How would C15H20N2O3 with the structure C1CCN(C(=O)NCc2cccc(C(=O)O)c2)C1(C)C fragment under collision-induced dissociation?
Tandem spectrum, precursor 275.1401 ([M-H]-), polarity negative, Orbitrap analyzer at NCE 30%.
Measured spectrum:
41.998 9 CNO-
132.046 11 C8H6NO-
141.104 30 C7H13N2O-
149.072 9 C8H9N2O-
176.036 25 C9H6NO3-
231.151 100 C14H19N2O-
275.141 36 C15H19N2O3-
